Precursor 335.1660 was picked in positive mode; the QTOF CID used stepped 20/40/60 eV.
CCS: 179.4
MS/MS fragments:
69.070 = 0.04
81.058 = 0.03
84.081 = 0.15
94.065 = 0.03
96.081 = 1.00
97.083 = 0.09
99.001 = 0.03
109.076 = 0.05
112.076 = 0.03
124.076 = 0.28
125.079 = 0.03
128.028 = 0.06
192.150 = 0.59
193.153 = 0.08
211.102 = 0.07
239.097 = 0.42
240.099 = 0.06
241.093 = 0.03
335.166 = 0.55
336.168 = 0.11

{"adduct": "[M+H]+", "neutral_mass": "334.1576", "fragments": "239.097 C10H15N4OS+, 211.102 C9H15N4S+, 192.150 C11H18N3+, 128.028 C4H6N3S+, 124.076 C7H10NO+, 109.076 C6H9N2+, 96.081 C6H10N+, 84.081 C5H10N+", "formula": "C15H22N6OS", "rdbe": "8", "smiles": "Cc1cc(C)n(CC2CCCN2CC(=O)Nc2nnc(C)s2)n1"}
